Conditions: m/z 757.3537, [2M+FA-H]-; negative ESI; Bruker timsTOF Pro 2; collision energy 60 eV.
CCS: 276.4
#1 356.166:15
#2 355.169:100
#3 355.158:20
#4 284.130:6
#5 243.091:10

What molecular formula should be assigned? C18H21FN6O. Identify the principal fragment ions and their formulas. 355.169 C18H20FN6O-.
